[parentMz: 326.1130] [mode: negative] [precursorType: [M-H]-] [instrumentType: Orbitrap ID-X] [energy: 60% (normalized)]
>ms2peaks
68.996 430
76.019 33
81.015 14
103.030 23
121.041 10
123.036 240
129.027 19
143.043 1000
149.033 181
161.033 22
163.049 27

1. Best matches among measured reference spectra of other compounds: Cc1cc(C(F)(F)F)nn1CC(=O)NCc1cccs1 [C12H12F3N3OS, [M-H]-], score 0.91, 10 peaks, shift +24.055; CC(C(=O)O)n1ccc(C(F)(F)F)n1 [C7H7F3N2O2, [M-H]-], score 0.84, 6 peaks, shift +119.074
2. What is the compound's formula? C15H16F3N3O2
3. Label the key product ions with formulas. 149.033 C5H4F3N2-, 143.043 C6H5F2N2-, 123.036 C6H4FN2-, 76.019 C5H2N-, 68.996 CF3-
4. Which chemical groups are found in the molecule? amide, methoxy, benzene ring, pyrazole, trifluoromethyl
5. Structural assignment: COc1ccc(CNC(=O)Cn2nc(C(F)(F)F)cc2C)cc1
6. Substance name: N-(4-methoxybenzyl)-2-[5-methyl-3-(trifluoromethyl)-1H-pyrazol-1-yl]acetamide
